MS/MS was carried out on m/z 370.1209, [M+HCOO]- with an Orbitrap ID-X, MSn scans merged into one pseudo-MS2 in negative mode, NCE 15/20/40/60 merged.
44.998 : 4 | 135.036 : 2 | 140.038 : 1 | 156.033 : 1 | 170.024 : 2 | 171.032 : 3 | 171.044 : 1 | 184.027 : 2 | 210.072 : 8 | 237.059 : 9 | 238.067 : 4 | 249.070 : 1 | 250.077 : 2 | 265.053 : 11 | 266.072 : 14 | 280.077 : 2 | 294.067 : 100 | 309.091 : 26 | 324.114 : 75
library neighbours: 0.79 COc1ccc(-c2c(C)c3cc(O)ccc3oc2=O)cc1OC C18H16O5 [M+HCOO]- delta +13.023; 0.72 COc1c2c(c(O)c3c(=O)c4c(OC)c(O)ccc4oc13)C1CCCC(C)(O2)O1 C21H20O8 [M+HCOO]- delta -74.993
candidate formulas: C18H16FN3O2 (+0.1 ppm), C11H16FN9S (-2.0 ppm), C20H20ClNO (-2.0 ppm), C12H22Cl2FN5 (-2.9 ppm); 25 CHNOPSFCl formulas within 5 ppm
formula: C18H16FN3O2
fragments: 324.114 C18H15FN3O2-
class: Anisoles
smiles: COc1cc2c(cc1OC)-c1[nH]nc(Nc3cccc(F)c3)c1C2
